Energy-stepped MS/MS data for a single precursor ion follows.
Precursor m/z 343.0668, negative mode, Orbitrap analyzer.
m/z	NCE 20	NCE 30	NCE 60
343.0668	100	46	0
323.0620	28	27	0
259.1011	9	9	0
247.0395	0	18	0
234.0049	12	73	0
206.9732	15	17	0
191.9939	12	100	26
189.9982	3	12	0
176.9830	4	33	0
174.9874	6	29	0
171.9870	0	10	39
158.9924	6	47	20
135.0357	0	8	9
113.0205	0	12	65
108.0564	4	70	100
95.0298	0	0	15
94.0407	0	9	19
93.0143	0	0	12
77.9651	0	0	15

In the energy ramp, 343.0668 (C13H13F2N4O3S-) starts as the base peak and 108.0564 (C5H6N3-) ends as it.
{"adduct": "[M-H]-", "fragments": "323.0620 C13H12FN4O3S-; 234.0049 C8H6F2NO3S-; 191.9939 C6H4F2NO2S-; 176.9830 C6H3F2O2S-; 171.9870 C6H3FNO2S-; 158.9924 C6H4FO2S-; 113.0205 C6H3F2-; 108.0564 C5H6N3-", "formula": "C13H14F2N4O3S", "smiles": "c1(F)ccc(S(=O)(=O)NCC2CCC(c3ncn[nH]3)O2)c(F)c1", "name": "2,4-difluoro-N-{[(2R,5S)-5-(1H-1,2,4-triazol-5-yl)oxolan-2-yl]methyl}benzene-1-sulfonamide"}
